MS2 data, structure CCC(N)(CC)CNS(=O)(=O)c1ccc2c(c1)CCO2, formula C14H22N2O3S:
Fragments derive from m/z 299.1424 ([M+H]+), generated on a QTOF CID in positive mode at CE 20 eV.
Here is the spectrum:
- HIGH, >30%: 183.0115 282.1164
- MID, 5-30%: 200.0382 212.0384 299.1431
- LOW, <5%: 83.0862 99.1049 119.0499 135.0448 167.0165
